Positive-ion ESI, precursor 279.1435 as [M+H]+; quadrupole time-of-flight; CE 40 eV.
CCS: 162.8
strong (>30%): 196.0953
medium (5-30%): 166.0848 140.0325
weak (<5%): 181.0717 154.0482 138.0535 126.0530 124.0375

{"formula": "C11H17F3N4O", "groups": "tertiary amine; morpholine; trifluoromethyl", "smiles": "Cn1cnnc1CN1CC(C(F)(F)F)OC(C)(C)C1"}
